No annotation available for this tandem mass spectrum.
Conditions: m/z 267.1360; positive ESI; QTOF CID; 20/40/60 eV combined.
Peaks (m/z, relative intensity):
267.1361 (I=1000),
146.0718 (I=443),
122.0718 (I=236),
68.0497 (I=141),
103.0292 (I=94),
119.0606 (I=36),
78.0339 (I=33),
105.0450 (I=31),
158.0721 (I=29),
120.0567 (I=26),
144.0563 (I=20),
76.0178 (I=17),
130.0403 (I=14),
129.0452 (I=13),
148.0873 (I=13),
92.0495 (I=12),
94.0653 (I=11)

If [M+H]+ is correct, the neutral compound is 267.1360 - 1.0073 = 266.1287 Da.
Candidates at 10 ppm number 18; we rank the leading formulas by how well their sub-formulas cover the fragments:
C11H15FN6O -1.6 ppm, 100%
C14H14N6 +2.7 ppm, 100%
C11H18N6S -9.9 ppm, 100%
C13H19ClN4 -4.1 ppm, 93%
Equal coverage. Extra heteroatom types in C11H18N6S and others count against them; C14H14N6 stands (+2.7 ppm, RDBE 11).
Peak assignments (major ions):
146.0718 C8H8N3+, loss of C6H7N3
122.0718 C6H8N3+, loss of C8H7N3
119.0606 C7H7N2+, loss of C7H8N4
103.0292 C6H3N2+, loss of C8H12N4
78.0339 C5H4N+, loss of C9H11N5
Explained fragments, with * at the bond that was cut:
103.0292 *c1ncccc1C#N
78.0339 *c1cccnc1*
Hence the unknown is N#Cc1cccnc1N1CCn2c(nnc2C2CC2)C1, corresponding to C14H14N6.
